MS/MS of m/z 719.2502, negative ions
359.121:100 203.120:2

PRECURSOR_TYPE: [2M-H]-
How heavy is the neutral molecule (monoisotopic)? 360.1285
What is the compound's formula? C19H18F2N2O3
Precursor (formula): C38H35F4N4O6-
RDB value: 11
Structure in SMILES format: O=C(NC1CCN(C(=O)c2cc(F)c(O)c(F)c2)CC1)c1ccccc1
MS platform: Bruker timsTOF Pro 2
Which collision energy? 60 eV
Collision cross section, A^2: 255.2
